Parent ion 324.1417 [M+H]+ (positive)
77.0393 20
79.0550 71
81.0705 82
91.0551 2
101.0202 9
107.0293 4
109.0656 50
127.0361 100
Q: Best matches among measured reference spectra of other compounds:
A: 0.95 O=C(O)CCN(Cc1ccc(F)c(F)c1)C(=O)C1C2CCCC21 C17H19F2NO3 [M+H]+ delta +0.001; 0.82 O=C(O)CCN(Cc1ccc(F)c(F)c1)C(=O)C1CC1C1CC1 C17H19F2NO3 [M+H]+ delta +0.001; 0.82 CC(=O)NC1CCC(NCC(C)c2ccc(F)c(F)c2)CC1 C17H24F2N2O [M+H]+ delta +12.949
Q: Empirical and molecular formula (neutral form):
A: C17H19F2NO3
Q: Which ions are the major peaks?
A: 127.0361 C7H5F2+, 107.0293 C7H4F+, 81.0705 C6H9+
Q: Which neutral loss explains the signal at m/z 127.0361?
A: C10H15NO3
Q: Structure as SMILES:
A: C(=O)(O)CCN(Cc1cccc(F)c1F)C(=O)C1C2CCCC21
Q: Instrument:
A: Bruker timsTOF Pro 2
Q: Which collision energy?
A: 60 eV
